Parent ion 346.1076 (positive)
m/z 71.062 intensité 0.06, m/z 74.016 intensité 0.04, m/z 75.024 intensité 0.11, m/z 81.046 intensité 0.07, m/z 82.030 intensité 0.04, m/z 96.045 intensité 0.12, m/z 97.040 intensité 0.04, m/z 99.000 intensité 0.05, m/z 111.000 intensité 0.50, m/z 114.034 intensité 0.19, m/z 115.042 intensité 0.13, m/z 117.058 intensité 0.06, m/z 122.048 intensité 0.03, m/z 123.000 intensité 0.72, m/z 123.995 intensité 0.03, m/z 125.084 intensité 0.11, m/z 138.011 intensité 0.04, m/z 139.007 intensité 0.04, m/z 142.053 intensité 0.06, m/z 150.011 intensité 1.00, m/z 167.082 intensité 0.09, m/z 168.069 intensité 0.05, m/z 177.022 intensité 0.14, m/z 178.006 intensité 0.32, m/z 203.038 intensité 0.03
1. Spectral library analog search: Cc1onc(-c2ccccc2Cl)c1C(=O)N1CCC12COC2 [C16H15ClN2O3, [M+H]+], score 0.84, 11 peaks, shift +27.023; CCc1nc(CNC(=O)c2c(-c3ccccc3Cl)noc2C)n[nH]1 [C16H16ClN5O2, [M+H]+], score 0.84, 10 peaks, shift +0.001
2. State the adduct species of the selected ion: [M+H]+
3. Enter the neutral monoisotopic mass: 345.0993
4. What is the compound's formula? C16H16ClN5O2
5. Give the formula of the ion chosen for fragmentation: C16H17ClN5O2+
6. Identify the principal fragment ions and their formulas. 167.082 C8H11N2O2+, 111.000 C6H4Cl+, 96.045 C5H6NO+, 81.046 C4H5N2+, 75.024 C6H3+
7. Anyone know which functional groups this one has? amide; benzene ring; aryl chloride
8. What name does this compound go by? 1-(2-chlorophenyl)-N-[(2-propyl-1,3-oxazol-5-yl)methyl]-1H-1,2,3-triazole-4-carboxamide
9. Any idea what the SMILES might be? CCCc1ncc(CNC(=O)c2cn(-c3ccccc3Cl)nn2)o1
10. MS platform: Bruker timsTOF Pro 2
11. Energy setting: 60 eV
